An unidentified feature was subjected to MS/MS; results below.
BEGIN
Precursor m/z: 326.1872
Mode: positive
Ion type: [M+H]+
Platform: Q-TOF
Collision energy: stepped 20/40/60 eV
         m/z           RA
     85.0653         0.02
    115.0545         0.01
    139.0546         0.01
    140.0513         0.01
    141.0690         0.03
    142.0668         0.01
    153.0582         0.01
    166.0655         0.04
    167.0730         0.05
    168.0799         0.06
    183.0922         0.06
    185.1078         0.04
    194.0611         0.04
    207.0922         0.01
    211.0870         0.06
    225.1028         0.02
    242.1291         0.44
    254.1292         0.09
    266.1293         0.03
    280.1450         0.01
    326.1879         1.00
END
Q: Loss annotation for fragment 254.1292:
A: C4H8O
Q: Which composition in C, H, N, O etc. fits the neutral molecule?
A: C19H23N3O2
Q: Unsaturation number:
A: 10
Q: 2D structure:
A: CNC(=O)c1ccc(-c2ccc(NCC3CCCO3)nc2)cc1C
Q: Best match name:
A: N,2-dimethyl-4-(6-{[(oxolan-2-yl)methyl]amino}pyridin-3-yl)benzamide
